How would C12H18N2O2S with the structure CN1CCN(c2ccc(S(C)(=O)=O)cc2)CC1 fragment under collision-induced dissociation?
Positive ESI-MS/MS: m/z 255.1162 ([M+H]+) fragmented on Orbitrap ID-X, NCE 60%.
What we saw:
{119.0727, 100} <C8H9N+>; {58.0649, 86} <C3H8N+>; {118.0649, 68} <C8H8N+>; {70.0649, 22} <C4H8N+>; {42.0337, 12} <C2H4N+>; {198.0584, 12} <C9H12NO2S+>; {151.0626, 12}; {182.0270, 10} <C8H8NO2S+>; {132.0806, 9} <C9H10N+>; {91.0540, 7}; {105.0570, 7} <C7H7N+>; {56.0493, 7} <C3H6N+>.
